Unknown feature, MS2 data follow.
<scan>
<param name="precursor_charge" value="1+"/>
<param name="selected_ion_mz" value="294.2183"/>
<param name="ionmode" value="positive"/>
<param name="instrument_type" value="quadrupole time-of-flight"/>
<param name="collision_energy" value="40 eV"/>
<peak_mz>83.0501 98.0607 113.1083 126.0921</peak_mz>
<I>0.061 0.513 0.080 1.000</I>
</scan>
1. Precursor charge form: [M+H]+
2. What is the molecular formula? C16H27N3O2
3. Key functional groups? amide; tertiary amine; piperazine
4. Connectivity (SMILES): CC1CC1C(=O)N1CCN(CCNC(=O)C2CCC2)CC1
